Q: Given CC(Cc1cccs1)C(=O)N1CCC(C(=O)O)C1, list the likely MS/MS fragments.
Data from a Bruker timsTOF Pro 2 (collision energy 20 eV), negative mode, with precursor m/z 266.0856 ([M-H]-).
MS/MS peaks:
> 30 %: 150.0926 [C9H12NO-], 222.0957 [C12H16NOS-], 266.0858 [C13H16NO3S-]. 5–30 %: 96.0450 [C5H6NO-], 114.0564 [C5H8NO2-], 125.0430 [C7H9S-], 168.0481 [C8H10NOS-]. ≤ 5 %: 134.0625 [C8H8NO-], 167.0408 [C8H9NOS-].
